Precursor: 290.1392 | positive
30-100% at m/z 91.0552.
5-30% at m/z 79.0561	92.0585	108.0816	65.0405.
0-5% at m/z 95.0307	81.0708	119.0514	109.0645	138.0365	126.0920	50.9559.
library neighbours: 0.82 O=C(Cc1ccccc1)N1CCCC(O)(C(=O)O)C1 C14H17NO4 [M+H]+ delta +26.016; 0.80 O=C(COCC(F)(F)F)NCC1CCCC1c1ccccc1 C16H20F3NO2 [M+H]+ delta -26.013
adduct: [M+H]+
formula: C16H19NO4
fragments: 108.0816 C7H10N+, 91.0552 C7H7+, 79.0561 C6H7+
rdbe: 8
smiles: O=C(O)C1CCCCC1C(=O)NC1COc2ccccc21
instrument: Bruker timsTOF Pro 2
collision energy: 60 eV
ccs: 240.2
